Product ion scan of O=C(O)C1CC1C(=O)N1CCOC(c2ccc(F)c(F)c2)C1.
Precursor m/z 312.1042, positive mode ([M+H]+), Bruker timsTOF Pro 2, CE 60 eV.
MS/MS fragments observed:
m/z Relative Ion
127.036 1000 C7H5F2+
109.046 390
164.045 326 C10H6F2+
151.036 307 C9H5F2+
101.039 266
166.046 236 C9H6F2N+
155.054 228 C8H7F2N+
133.046 217
85.029 213 C4H5O2+
113.023 196 C5H5O3+
154.047 192 C8H6F2N+
136.055 173 C8H7FN+
CCS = 172.9
